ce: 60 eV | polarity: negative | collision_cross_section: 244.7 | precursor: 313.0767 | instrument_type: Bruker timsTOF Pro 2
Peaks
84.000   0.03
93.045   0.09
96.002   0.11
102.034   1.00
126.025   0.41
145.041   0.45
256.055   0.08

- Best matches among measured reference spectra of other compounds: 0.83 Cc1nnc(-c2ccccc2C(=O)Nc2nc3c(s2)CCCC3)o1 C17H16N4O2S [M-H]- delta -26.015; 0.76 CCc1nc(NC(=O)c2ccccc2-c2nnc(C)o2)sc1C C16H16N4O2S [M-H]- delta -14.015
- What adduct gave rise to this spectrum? [M-H]-
- What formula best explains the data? C15H14N4O2S
- SMILES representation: Cc1nnc(-c2ccccc2C(=O)Nc2nc(C)c(C)s2)o1
